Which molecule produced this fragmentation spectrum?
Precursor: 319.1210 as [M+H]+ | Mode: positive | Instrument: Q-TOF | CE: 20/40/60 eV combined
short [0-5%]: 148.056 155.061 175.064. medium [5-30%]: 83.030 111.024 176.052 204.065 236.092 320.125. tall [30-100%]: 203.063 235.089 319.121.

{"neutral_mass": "318.1128", "precursor_ion": "C15H16FN4O3+", "fragments": "235.089 C12H12FN2O2+; 203.063 C11H8FN2O+; 176.052 C10H7FNO+", "formula": "C15H15FN4O3", "rdbe": "10", "groups": "methoxy; benzene ring; pyrrolidine; aryl fluoride", "smiles": "COC1CC(c2nc(C)no2)N(c2nc3cc(F)ccc3o2)C1"}
